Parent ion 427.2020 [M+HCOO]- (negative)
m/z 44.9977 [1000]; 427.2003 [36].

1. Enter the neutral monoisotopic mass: 382.2039
2. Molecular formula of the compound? C18H30N4O3S
3. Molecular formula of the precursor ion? C19H31N4O5S-
4. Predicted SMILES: CCn1cnc(S(=O)(=O)N2CCC(C(=O)NC3CCCCCC3)CC2)c1
5. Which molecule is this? N-cycloheptyl-1-[(1-ethyl-1H-imidazol-4-yl)sulfonyl]piperidine-4-carboxamide
6. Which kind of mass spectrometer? Orbitrap ID-X
7. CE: merged NCE 15/20/60
